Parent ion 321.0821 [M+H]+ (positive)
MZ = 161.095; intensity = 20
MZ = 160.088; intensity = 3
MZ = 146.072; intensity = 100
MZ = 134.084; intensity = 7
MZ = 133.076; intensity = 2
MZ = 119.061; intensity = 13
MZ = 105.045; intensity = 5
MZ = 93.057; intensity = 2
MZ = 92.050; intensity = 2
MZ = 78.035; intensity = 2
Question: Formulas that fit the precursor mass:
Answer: C15H19Cl2FO2 (+0.7 ppm), C14H13FN4O2S (+1.6 ppm), C10H21FO6S2 (-4.8 ppm); 80 CHNOPSFCl formulas within 10 ppm
Question: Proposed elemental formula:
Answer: C14H13FN4O2S
Question: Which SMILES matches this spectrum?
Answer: Cc1nc2cc(NS(=O)(=O)c3cncc(F)c3)ccc2n1C
Question: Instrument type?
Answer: Bruker timsTOF Pro 2
Question: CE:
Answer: 60 eV
Question: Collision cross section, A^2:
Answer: 176.1
